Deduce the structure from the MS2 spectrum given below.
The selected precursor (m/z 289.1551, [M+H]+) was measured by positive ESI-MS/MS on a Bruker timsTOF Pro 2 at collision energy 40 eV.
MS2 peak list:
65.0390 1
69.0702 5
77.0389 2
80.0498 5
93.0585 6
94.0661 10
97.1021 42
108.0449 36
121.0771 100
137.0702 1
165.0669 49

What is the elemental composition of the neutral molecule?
C16H20N2O3
Structure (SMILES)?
Cn1c(=O)oc2cc(NC(=O)C3CCCCCC3)ccc21
